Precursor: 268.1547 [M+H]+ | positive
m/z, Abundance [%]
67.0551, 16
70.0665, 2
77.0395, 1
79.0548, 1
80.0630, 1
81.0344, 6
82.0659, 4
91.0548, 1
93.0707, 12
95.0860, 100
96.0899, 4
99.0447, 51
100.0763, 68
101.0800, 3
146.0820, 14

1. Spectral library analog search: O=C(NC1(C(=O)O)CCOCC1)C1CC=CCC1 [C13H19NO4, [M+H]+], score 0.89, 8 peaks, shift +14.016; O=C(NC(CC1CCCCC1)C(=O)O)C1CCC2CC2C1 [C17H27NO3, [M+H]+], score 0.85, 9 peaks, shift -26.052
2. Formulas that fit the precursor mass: C14H21NO4 (+1.4 ppm), C11H22FNO5 (-2.9 ppm), C15H17N5 (-3.6 ppm), C8H22N5O3P (+5.2 ppm), C15H22FNS (+6.5 ppm); 11 CHNOPSFCl formulas within 10 ppm
3. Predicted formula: C14H21NO4
4. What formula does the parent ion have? C14H22NO4+
5. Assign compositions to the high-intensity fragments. 100.0763 C5H10NO+, 99.0447 C5H7O2+, 95.0860 C7H11+
6. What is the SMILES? O=C(CC1=CCCCC1)NC1(C(=O)O)CCOCC1
7. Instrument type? Bruker timsTOF Pro 2
8. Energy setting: 40 eV
9. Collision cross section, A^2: 159.2
